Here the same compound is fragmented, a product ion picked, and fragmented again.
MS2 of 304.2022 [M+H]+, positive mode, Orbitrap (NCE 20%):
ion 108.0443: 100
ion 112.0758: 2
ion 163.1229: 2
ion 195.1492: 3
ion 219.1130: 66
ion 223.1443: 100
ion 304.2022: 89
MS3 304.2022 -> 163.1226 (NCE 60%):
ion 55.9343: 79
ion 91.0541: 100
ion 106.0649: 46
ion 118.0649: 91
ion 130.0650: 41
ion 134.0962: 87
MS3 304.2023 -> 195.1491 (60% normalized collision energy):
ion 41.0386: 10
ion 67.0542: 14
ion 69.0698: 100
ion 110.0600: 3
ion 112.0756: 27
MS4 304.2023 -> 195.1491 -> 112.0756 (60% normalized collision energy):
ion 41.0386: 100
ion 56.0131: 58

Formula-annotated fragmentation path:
C17H26N3O2+ -(C7H11NO2)-> C10H15N2+
C17H26N3O2+ -(C6H7NO)-> C11H19N2O+ -(C5H9N)-> C6H10NO+
Which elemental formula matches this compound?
C17H25N3O2
Connectivity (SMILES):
Cn1cccc1C(=O)N1CCC(C(=O)N2CCCCC2)CC1
